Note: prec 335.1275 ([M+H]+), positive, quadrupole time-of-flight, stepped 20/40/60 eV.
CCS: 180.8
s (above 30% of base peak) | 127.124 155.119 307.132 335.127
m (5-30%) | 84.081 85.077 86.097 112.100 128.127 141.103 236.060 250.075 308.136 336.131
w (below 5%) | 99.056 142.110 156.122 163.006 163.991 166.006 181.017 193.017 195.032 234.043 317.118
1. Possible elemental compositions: C11H22ClF3N4S (-1.1 ppm), C16H19ClN4O2 (+1.7 ppm), C14H24ClN2O3P (-3.2 ppm), C12H12F2N10 (-3.7 ppm), C9H15F5N6O2 (+7.7 ppm); 76 CHNOPSFCl formulas within 10 ppm
2. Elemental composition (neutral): C16H19ClN4O2
3. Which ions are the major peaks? 307.132 C15H20ClN4O+, 155.119 C8H15N2O+, 127.124 C7H15N2+, 112.100 C6H12N2+, 84.081 C5H10N+
4. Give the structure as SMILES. CC(C)N1CCN(Cc2nc3ccc(Cl)cc3c(=O)[nH]2)CC1=O
5. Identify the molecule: 6-chloro-2-{[3-oxo-4-(propan-2-yl)piperazin-1-yl]methyl}-3,4-dihydroquinazolin-4-one
